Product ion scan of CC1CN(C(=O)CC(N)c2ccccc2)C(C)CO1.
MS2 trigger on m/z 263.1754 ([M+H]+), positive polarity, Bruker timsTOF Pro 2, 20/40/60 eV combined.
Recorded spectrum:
high [> 30 %]: [84.045 [C4H6NO+],142.087 [C7H12NO2+]]
mid [5–30 %]: [106.066 [C7H8N+],114.092 [C6H12NO+],131.050 [C9H7O+],158.119 [C8H16NO2+],246.149 [C15H20NO2+]]
low [≤ 5 %]: [263.176 [C15H23N2O2+]]
